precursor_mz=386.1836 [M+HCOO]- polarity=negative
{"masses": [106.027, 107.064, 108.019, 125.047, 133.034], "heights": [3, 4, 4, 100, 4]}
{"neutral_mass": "341.1852", "formula": "C18H23N5O2", "smiles": "Cc1cccc(C)c1C(=O)N1CCC(n2cnc(C(N)=O)c2N)CC1", "instrument": "Bruker timsTOF Pro 2", "collision_energy": "60 eV", "ccs": "196.1"}
